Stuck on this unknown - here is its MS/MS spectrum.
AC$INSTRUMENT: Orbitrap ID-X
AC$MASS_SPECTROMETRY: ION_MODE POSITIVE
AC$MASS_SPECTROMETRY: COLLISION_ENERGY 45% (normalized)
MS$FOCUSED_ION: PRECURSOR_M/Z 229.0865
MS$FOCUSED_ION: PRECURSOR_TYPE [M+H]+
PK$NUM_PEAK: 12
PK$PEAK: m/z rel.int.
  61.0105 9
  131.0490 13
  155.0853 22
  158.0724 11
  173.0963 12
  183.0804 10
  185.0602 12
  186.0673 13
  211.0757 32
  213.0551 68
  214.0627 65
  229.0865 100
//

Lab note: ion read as [M+H]+, so M = 229.0865 - 1.0073 = 228.0792 Da.
There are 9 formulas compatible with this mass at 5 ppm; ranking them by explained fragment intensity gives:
C5H14FN4O3P +2.1 ppm, 97%
C14H12O3 +2.5 ppm, 97%
C7H18ClN2O2P -1.0 ppm, 80%
C7H12N6OS -0.5 ppm, 75%
Candidate C14H12O3 preferred (+2.5 ppm, RDBE 9); candidates such as C5H14FN4O3P achieve the same coverage only with more heteroatom kinds.
MS2 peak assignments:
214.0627 C13H10O3+, loss of a methyl radical (CH3)
213.0551 C13H9O3+, loss of CH4
211.0757 C14H11O2+, loss of water (H2O)
186.0673 C12H10O2+, loss of C2H3O
185.0602 C12H9O2+, loss of C2H4O
183.0804 C13H11O+, loss of CH2O2
158.0724 C11H10O+, loss of C3H3O2
155.0853 C12H11+, loss of C2H2O3
Rough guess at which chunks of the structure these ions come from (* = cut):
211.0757 *c1cc2oc(=O)ccc2cc1C=CC(*)(C)C
Thus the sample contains Xanthyletin (C14H12O3), drawn as c1cc(=O)oc2cc3c(cc12)C=CC(C)(C)O3.
What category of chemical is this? Phenylpropanoids and polyketides > Coumarins and derivatives
Source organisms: Citrus maxima, Zanthoxylum ailanthoides, among others
